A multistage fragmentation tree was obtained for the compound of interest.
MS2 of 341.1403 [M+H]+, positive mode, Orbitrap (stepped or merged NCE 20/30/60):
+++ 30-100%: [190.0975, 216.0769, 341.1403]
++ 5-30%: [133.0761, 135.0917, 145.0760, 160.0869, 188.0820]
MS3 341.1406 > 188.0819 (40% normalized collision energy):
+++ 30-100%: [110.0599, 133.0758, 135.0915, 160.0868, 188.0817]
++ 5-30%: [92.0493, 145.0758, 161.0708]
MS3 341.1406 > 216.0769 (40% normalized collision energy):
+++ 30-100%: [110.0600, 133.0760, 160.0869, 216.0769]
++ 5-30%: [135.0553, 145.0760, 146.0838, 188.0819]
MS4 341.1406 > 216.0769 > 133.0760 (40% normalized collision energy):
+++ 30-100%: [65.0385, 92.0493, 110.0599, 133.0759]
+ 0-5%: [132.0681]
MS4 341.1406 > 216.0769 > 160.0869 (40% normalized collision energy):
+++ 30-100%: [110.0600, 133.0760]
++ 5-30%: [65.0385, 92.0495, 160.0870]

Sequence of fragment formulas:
C18H18FN4O2+ -(C8H8FNO)-> C10H10N3O+
C18H18FN4O2+ -(C7H8FN)-> C11H10N3O2+ -(C3HNO2)-> C8H9N2+
C18H18FN4O2+ -(C7H8FN)-> C11H10N3O2+ -(C2O2)-> C9H10N3+
1. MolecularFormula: C18H17FN4O2
2. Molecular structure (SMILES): Cc1ccn2c(=O)c(NC(=O)Nc3ccc(C)c(F)c3)c(C)nc2c1
